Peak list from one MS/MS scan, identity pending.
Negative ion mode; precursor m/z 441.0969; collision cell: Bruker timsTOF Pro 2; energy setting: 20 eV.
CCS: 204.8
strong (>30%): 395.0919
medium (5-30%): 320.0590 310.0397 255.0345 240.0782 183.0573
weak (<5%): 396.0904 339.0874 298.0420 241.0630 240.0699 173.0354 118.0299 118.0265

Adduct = [M+HCOO]-
Neutral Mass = 396.0989
Precursor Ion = C21H18ClN4O5-
Fragments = 395.0919 C20H16ClN4O3-; 320.0590 C18H11ClN3O-; 310.0397 C16H9ClN3O2-; 255.0345 C14H8ClN2O-; 240.0782 C13H10N3O2-; 183.0573 C11H7N2O-; 118.0299 C7H4NO-
Neutral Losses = CH2O2 (formic acid from the adduct) to 395.0919
Formula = C20H17ClN4O3
Rdbe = 14
Groups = amide, benzene ring, aryl chloride
Smiles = CNC(=O)C1CN(C(=O)c2ccccc2-c2nc(-c3cccc(Cl)c3)no2)C1
